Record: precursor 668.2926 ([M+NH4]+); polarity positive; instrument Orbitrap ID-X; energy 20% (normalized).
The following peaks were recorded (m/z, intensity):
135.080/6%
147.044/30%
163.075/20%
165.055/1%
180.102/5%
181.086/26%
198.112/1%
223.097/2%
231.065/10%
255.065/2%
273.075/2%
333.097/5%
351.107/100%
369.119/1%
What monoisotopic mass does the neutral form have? 650.2575
Which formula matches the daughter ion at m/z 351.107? C17H19O8+
The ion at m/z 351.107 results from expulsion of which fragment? C15H27NO6
Top-ranked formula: C32H42O14
Top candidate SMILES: C1=C(COC2OC(CO)C(O)C(O)C2OC(=O)C=Cc2ccc(O)cc2)C2CCC(O)(COC(C)=O)C2C(OC(=O)CC(C)C)O1
